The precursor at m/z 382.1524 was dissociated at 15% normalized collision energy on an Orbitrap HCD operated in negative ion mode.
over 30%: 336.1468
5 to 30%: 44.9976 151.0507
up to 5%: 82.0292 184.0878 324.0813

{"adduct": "[M+HCOO]-", "formula": "C18H19N5O2", "smiles": "Cc1oncc1C(=O)NCCn1nc(-c2ccccn2)cc1C1CC1"}
